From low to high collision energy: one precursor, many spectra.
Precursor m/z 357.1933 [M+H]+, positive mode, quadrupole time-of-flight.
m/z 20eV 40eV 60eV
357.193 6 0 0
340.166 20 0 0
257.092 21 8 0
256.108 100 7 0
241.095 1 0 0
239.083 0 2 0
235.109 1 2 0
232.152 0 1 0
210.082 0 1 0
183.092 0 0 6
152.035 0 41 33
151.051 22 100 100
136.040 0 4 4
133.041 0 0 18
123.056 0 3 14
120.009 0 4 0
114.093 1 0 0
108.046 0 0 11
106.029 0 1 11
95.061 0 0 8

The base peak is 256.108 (C14H14N3O2+) when the collision energy is low and 151.051 (C7H7N2O2+) when it is high.
- Which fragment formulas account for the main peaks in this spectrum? 340.166 C19H22N3O3+; 256.108 C14H14N3O2+; 151.051 C7H7N2O2+; 133.041 C7H5N2O+; 123.056 C6H7N2O+; 108.046 C6H6NO+; 106.029 C6H4NO+
- State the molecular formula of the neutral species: C19H24N4O3
- Name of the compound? 1-methyl-N2-(4-{[N-(propan-2-yl)acetamido]methyl}phenyl)-1H-pyrrole-2,4-dicarboxamide
- Which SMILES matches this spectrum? CC(=O)N(Cc1ccc(NC(=O)c2cc(C(N)=O)cn2C)cc1)C(C)C
